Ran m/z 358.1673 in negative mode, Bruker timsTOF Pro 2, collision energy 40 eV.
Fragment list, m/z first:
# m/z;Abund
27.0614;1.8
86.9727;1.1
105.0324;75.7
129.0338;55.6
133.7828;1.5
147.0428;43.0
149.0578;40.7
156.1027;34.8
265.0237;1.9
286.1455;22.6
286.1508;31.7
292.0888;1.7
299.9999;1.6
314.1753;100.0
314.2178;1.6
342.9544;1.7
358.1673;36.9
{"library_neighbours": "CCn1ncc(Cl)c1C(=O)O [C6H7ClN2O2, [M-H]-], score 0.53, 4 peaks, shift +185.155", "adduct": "[M-H]-", "neutral_mass": "359.1733", "candidate_formulas": "C14H31Cl2N3O3 (+0.9 ppm), C13H31ClN3O4P (+1.4 ppm), C20H25NO5 (+3.6 ppm), C15H23F2N5O3 (-6.5 ppm); 51 CHNOPSFCl formulas within 10 ppm", "formula": "C20H25NO5", "precursor_ion": "C20H24NO5-", "fragments": "314.1753 C19H24NO3-; 286.1455 C17H20NO3-; 156.1027 C8H14NO2-; 147.0428 C9H7O2-; 129.0338 C9H5O-; 105.0324 C7H5O-", "smiles": "O=C(O)CCC1CCCCN1C(=O)C1CC1c1ccc2c(c1)OCCO2"}
